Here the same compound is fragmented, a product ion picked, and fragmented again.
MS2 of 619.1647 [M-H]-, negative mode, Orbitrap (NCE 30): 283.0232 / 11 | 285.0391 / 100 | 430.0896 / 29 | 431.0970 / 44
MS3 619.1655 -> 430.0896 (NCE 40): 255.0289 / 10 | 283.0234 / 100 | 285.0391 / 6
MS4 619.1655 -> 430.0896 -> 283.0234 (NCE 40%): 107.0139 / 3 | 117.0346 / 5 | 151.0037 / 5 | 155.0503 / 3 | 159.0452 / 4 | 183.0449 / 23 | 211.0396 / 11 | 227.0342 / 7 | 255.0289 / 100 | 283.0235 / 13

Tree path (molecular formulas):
C29H31O15- -(C8H13O5)-> C21H18O10- -(C6H11O4)-> C15H7O6-
Which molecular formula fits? C29H32O15. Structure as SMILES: c1(=O)c(OC2OC(C)C(OC(C)=O)C(O)C2O)c(-c2ccc(O)cc2)oc2cc(OC3OC(C)C(O)C(O)C3O)cc(O)c12. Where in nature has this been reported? Epimedium sutchuenense, Dryopteris crassirhizoma.
